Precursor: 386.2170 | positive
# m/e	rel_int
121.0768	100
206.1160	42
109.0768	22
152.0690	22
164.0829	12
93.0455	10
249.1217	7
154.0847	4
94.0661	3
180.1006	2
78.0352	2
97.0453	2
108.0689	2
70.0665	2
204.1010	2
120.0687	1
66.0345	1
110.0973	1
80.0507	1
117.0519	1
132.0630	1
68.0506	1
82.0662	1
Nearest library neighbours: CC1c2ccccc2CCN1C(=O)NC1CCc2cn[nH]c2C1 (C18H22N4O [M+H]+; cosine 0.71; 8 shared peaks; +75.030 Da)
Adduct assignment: [M+H]+
Which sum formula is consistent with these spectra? C18H26F3N5O
Parent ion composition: C18H27F3N5O+
Report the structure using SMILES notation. Cc1cncc(CCNC(=O)NC2CC(N3CCC(C(F)(F)F)CC3)C2)n1
Which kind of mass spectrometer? Bruker timsTOF Pro 2
Which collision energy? 60 eV
Collision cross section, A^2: 189.6
